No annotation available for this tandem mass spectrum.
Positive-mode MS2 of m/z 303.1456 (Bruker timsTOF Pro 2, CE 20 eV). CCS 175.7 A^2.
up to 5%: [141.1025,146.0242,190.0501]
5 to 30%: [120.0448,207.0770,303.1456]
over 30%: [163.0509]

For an [M+H]+ ion, the uncharged species has mass 303.1456 - 1.0073 = 302.1383 Da.
Within 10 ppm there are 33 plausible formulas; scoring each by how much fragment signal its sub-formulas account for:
C15H18N4O3 +1.4 ppm, 100%
C10H19ClN8O +4.3 ppm, 100%
C9H19N8O2P +4.8 ppm, 97%
Tied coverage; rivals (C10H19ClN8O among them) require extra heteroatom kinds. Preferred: C15H18N4O3, +1.4 ppm, RDBE 9.
Main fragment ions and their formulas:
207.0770 C10H11N2O3+, loss of C5H8N2
163.0509 C8H7N2O2+, loss of C7H12N2O
146.0242 C8H4NO2+, loss of C7H15N3O
120.0448 C7H6NO+, loss of C8H13N3O2
The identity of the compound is Cc1cc(C)n(CCOC(=O)c2ccc(NC(N)=O)cc2)n1, formula C15H18N4O3.
